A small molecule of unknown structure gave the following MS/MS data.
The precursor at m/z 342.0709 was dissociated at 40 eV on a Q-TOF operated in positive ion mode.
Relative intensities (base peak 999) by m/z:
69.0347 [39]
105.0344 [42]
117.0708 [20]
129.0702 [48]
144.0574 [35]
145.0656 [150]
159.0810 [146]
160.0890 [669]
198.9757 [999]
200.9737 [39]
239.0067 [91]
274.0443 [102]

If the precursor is [M+H]+, then M = 342.0709 - 1.0073 = 341.0636 Da.
The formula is C15H20BrNO3 (+2.8 ppm, RDBE 6).
Product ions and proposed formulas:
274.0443 C11H17BrNO2+, loss of C4H4O
239.0067 C11H12BrO+, loss of C4H9NO2
198.9757 C8H8BrO+, loss of C7H13NO2
160.0890 C11H12O+, loss of C4H9BrNO2
159.0810 C11H11O+, loss of C4H10BrNO2
145.0656 C10H9O+, loss of C5H12BrNO2
129.0702 C10H9+, loss of C5H12BrNO3
Answer: C15H20BrNO3, COc1ccc(CC(CO)CNC(=O)C2CC2)cc1Br
